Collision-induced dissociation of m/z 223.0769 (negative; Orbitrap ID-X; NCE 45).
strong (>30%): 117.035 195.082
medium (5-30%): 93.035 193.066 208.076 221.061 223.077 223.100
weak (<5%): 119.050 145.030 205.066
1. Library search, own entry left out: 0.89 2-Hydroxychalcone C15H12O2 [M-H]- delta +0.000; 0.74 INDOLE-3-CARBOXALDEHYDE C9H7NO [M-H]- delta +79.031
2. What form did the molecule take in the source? [M-H]-
3. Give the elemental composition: C15H12O2
4. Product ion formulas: 195.082 C14H11O-, 145.030 C9H5O2-, 117.035 C8H5O-, 93.035 C6H5O-
5. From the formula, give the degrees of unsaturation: 10
6. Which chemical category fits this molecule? Phenylpropanoids and polyketides > Linear 1,3-diarylpropanoids
7. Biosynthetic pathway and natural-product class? Shikimates and Phenylpropanoids / Flavonoids
8. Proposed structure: O=C(C=Cc1ccccc1)c1ccccc1O
9. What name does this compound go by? 2'-Hydroxychalcone
10. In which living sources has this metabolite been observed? Cryptocarya concinna
